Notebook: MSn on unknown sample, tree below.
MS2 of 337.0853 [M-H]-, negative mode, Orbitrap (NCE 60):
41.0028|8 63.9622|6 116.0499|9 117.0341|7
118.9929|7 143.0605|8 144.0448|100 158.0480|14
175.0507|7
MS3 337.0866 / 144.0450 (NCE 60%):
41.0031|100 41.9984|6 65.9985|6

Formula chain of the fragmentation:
C15H17N2O5S-, minus C6H11NO4S gives C9H6NO-
formula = C15H18N2O5S
smiles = COC(=O)C(NS(=O)(=O)c1cnc(-c2ccccc2)o1)C(C)C
